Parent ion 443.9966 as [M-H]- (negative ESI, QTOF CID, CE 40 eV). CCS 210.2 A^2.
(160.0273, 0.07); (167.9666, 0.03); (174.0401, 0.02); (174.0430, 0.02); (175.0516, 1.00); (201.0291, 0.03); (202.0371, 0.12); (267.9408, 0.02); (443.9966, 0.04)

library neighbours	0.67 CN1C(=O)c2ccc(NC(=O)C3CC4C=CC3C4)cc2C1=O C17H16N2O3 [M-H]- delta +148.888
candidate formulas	C18H6ClF2N5O5 (+3.0 ppm), C20H13Cl2N3O3S (-3.6 ppm), C16H14Cl2FN5OS2 (+8.5 ppm); 324 CHNOPSFCl formulas within 10 ppm
formula	C20H13Cl2N3O3S
fragments	201.0291 C10H5N2O3-, 175.0516 C9H7N2O2-
rdbe	15
smiles	CN1C(=O)c2ccc(NC(=O)Cc3csc(-c4c(Cl)cccc4Cl)n3)cc2C1=O
name	2-[2-(2,6-dichlorophenyl)-1,3-thiazol-4-yl]-N-(2-methyl-1,3-dioxo-2,3-dihydro-1H-isoindol-5-yl)acetamide
